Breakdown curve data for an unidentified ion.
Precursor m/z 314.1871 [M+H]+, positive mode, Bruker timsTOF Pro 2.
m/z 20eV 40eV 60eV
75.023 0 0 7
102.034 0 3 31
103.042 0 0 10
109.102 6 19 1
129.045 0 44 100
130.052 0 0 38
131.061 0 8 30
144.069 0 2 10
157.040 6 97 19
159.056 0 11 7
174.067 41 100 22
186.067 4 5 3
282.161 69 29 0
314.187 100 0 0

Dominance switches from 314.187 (C18H24N3O2+) to 129.045 (C8H5N2+) across the collision energy range.
Q: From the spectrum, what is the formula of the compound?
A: C18H23N3O2
Q: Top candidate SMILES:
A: COC1CCC(CCNC(=O)c2ccnc3ccncc23)CC1
Q: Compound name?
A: N-[2-(4-methoxycyclohexyl)ethyl]-1,6-naphthyridine-4-carboxamide
